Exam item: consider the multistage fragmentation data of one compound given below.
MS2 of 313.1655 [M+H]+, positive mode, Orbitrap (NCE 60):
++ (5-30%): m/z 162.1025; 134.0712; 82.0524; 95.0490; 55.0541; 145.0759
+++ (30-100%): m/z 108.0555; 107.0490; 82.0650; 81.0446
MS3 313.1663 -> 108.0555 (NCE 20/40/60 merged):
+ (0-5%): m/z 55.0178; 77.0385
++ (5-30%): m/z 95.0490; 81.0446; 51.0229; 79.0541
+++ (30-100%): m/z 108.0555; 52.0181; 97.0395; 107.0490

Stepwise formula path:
C17H21N4O2+ -(C12H15NO2)-> C5H6N3+
formula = C17H20N4O2
smiles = O=C(NCc1cccc(O)c1)C1CCN(c2cnccn2)CC1
